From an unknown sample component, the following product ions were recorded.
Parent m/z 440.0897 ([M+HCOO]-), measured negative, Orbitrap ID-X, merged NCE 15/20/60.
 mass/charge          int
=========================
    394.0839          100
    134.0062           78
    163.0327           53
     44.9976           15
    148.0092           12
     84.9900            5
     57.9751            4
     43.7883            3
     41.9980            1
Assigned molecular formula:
C18H16F3N3O2S
Putative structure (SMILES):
c12ccccc1nc(N(C)CC(=O)NCc1ccc(OC(F)(F)F)cc1)s2
